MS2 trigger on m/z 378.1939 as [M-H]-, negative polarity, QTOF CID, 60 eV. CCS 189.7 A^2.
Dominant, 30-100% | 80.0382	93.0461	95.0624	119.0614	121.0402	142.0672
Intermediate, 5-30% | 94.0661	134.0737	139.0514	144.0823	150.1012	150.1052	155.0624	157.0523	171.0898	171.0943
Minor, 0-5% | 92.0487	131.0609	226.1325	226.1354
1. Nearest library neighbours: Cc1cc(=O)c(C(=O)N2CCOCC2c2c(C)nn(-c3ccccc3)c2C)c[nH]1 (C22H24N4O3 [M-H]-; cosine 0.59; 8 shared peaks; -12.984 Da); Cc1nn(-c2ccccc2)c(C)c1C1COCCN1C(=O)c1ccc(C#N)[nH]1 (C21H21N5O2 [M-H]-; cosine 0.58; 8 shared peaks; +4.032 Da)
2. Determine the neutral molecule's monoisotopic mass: 379.2008
3. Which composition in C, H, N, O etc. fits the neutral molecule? C21H25N5O2
4. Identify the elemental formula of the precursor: C21H24N5O2-
5. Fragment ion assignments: 142.0672 C10H8N-; 121.0402 C6H5N2O-; 119.0614 C7H7N2-; 95.0624 C5H7N2-; 93.0461 C5H5N2-
6. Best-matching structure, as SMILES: Cc1nn(-c2ccccc2)c(C)c1C1COCCN1C(=O)CCc1ncc[nH]1
7. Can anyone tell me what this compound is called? 1-[3-(3,5-dimethyl-1-phenyl-1H-pyrazol-4-yl)morpholin-4-yl]-3-(1H-imidazol-2-yl)propan-1-one
